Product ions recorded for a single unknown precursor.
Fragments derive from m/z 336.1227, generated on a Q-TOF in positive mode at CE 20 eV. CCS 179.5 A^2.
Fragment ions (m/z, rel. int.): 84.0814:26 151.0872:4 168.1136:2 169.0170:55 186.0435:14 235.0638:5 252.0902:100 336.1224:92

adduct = [M+H]+
formula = C15H18ClN5O2
smiles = N(C(=O)c1[nH]nc(C2CC2)c1Cl)C1CCCC1Oc1cn[nH]c1
